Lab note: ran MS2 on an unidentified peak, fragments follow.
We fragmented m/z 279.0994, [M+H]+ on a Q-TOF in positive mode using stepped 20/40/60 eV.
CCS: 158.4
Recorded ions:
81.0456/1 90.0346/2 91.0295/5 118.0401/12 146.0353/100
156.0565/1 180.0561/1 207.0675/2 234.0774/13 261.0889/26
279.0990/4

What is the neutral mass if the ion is [M+H]+? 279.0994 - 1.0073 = 278.0921 Da.
34 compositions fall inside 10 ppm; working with C14H10N6O (+1.9 ppm; RDBE 13).
Major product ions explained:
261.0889 C14H9N6+, loss of water (H2O)
146.0353 C7H4N3O+, loss of C7H7N3
118.0401 C6H4N3+, loss of C8H7N3O
The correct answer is N-(1H-indazol-7-yl)pyrazolo[1,5-a]pyrimidine-3-carboxamide, C14H10N6O, SMILES n1cccn2ncc(C(=O)Nc3cccc4cn[nH]c34)c12.
